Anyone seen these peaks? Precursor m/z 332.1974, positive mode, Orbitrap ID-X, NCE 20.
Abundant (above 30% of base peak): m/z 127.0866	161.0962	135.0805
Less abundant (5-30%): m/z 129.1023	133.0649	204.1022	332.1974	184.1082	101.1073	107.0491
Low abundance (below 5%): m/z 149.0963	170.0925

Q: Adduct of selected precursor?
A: [M+H]+
Q: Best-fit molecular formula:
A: C18H25N3O3
Q: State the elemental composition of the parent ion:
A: C18H26N3O3+
Q: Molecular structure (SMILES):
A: CCOc1ccc(C2CC2NC(=O)N2CC(=O)N(C)C(C)C2)cc1
